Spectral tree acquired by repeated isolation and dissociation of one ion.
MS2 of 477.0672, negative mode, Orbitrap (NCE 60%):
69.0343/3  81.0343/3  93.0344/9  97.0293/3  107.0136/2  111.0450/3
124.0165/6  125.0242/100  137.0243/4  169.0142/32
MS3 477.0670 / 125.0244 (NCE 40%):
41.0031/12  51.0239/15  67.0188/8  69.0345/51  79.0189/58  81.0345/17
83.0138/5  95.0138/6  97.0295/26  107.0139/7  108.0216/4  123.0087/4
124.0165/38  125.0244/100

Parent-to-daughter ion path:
C21H17O13-, minus C15H12O10 gives C6H5O3-
By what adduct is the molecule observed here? [M-H]-
Top-ranked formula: C21H18O13
Structural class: Benzoic acids and derivatives
Report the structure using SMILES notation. O=C(O)C1=CC(O)C(OC(=O)c2cc(O)c(O)c(O)c2)C(OC(=O)c2cc(O)c(O)c(O)c2)C1
What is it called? 3,4-Di-o-galloylshikimicacid
Natural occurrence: Castanopsis sieboldii, Castanopsis cuspidata
